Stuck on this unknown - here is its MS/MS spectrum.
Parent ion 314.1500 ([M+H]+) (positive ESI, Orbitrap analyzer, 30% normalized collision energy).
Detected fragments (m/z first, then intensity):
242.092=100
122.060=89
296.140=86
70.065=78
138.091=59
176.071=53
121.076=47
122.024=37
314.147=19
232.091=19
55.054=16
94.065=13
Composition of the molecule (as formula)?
C17H19N3O3
Structural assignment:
C1CC1COc1cc(C(=O)NCC(O)c2ccccn2)ccn1
